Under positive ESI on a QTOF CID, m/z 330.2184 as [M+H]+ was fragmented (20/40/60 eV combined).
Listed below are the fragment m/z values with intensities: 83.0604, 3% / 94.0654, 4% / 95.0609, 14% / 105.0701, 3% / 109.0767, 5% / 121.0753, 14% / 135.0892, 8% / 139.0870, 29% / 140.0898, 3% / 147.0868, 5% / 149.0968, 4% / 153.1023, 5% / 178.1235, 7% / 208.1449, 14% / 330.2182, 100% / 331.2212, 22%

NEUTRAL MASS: 329.2103
FORMULA: C19H27N3O2
RDBE: 8
SMILES: Cc1ccc(C)c(OCCN2CC(CO)C(c3cnn(C)c3)C2)c1
NAME: [(3S,4R)-1-[2-(2,5-dimethylphenoxy)ethyl]-4-(1-methyl-1H-pyrazol-4-yl)pyrrolidin-3-yl]methanol
